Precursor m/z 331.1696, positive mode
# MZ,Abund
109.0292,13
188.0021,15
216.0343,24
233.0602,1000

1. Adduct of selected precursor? [M+H]+
2. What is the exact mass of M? 330.1613
3. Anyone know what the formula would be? C15H26N2O4S
4. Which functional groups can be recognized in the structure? amide; sulfonamide; furan
5. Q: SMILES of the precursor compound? CCC(CC)(CC)NC(=O)c1cc(S(=O)(=O)N(C)C)oc1C
6. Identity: 5-(dimethylsulfamoyl)-N-(3-ethylpentan-3-yl)-2-methylfuran-3-carboxamide
7. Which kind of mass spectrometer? Bruker timsTOF Pro 2
8. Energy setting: 20 eV
9. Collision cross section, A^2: 184.6
